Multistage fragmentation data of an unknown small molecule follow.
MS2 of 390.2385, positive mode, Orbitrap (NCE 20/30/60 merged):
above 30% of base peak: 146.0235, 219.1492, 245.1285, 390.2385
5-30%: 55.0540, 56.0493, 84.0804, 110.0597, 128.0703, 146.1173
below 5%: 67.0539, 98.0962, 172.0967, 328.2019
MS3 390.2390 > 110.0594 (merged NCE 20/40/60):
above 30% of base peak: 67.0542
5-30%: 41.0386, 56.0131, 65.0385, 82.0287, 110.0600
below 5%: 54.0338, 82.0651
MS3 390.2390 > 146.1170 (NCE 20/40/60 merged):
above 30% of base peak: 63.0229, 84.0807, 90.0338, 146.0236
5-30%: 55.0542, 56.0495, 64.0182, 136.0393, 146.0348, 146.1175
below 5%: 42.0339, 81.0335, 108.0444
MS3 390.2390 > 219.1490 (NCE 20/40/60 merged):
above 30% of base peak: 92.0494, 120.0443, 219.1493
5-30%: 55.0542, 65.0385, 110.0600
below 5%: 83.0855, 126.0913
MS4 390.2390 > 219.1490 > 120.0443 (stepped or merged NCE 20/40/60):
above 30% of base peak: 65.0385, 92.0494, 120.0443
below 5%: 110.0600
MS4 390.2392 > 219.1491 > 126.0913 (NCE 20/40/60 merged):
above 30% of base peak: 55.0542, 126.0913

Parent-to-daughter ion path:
C21H32N3O4+ -(C15H24N2O3)-> C6H8NO+
C21H32N3O4+ -(C14H16N2O2)-> C7H16NO2+
C21H32N3O4+ -(C8H13NO3)-> C13H19N2O+ -(C6H13N)-> C7H6NO+
C21H32N3O4+ -(C8H13NO3)-> C13H19N2O+ -(C6H7N)-> C7H12NO+
adduct	[M+H]+
formula	C21H31N3O4
smiles	O=C(Nc1ccc(C(=O)N2CCCCCC2)cc1)N1CCC(OCCO)CC1
